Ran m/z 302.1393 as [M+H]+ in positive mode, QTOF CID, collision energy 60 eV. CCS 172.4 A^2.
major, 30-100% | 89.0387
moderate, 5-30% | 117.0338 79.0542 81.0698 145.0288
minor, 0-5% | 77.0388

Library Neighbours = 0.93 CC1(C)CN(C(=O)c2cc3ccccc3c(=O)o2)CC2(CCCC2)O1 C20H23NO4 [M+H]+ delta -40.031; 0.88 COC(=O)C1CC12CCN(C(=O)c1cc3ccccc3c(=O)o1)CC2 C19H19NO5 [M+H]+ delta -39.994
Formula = C17H19NO4
Fragments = 145.0288 C9H5O2+; 117.0338 C8H5O+; 81.0698 C6H9+; 79.0542 C6H7+
Diagnostic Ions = 77.0388 = phenyl
Smiles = COC1(C(C)NC(=O)c2cc3ccccc3c(=O)o2)CCC1
